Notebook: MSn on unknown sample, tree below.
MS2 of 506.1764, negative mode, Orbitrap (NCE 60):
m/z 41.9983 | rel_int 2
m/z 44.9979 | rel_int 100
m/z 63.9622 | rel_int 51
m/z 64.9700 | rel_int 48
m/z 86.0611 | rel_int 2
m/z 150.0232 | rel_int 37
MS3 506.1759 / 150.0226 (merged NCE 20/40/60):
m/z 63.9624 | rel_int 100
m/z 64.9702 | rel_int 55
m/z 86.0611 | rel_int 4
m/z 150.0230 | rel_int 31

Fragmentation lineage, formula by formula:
C24H29FN3O6S-, minus C20H21FN2O3 gives C4H8NO3S-
ADDUCT: [M+HCOO]-
FORMULA: C23H28FN3O4S
SMILES: O=C(NCc1ccccc1CS(=O)(=O)N1CCOCC1)N1CCCC1c1ccc(F)cc1
